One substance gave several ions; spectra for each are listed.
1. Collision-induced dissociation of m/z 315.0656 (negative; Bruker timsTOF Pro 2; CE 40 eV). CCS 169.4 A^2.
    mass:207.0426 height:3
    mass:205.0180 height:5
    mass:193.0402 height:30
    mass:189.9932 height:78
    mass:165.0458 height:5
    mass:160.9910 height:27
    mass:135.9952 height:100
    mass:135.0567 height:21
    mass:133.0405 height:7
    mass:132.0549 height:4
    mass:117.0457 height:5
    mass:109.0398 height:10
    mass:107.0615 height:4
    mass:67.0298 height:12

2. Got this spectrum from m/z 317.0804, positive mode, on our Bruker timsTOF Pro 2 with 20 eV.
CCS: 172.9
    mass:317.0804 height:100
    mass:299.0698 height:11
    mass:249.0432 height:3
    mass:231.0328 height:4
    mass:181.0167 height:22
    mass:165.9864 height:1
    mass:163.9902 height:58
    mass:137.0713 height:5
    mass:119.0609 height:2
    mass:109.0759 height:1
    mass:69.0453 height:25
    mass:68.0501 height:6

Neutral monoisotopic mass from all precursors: 316.0729 from 315.0656 as [M-H]-; 316.0731 from 317.0804 as [M+H]+.
Formula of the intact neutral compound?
C15H13ClN4O2
Which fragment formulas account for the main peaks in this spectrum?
from the [M-H]- precursor, 193.0402 C12H5N2O-, 189.9932 C9H3ClN2O-, 160.9910 C8H2ClN2-, 135.9952 C7H3ClN-, 135.0567 C7H7N2O-
SMILES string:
N#Cc1ccc(Cl)c(C(=O)NC2CC(O)C2n2cccn2)c1
